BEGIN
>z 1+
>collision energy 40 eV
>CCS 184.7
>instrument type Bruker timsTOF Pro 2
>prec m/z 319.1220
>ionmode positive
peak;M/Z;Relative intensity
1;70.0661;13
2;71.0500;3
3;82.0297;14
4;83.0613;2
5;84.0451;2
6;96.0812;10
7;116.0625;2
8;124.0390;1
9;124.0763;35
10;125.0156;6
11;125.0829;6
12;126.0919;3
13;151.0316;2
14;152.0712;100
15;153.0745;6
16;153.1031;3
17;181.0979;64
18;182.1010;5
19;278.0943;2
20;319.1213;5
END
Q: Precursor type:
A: [M+H]+
Q: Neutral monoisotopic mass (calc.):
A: 318.1135
Q: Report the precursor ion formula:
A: C17H20ClN2O2+
Q: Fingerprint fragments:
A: 125.0156 = chlorobenzyl
Q: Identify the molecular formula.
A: C17H19ClN2O2
Q: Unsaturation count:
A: 9
Q: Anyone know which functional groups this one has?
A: amide, benzene ring, aryl chloride
Q: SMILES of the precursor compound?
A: CCCc1nc(C)c(C(=O)N2CC(c3cccc(Cl)c3)C2)o1
